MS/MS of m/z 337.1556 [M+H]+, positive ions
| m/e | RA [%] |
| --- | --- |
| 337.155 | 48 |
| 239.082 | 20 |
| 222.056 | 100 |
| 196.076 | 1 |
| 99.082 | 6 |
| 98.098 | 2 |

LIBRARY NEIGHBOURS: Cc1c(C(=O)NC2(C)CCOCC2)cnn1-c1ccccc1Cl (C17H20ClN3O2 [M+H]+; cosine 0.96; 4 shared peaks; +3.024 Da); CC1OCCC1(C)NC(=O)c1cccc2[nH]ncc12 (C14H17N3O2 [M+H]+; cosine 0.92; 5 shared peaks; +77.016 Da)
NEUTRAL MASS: 336.1474
CANDIDATE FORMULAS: C20H20N2O3 (+2.8 ppm), C16H24F3O2P (+5.1 ppm), C20H23ClF2 (+8.0 ppm); 52 CHNOPSFCl formulas within 10 ppm
FORMULA: C20H20N2O3
RDBE: 12
GROUPS: amide; benzene ring
SMILES: CC1(CNC(=O)c2ccc3nc(-c4ccccc4)oc3c2)CCCO1
INSTRUMENT: Bruker timsTOF Pro 2
COLLISION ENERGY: 20 eV
CCS: 186.4
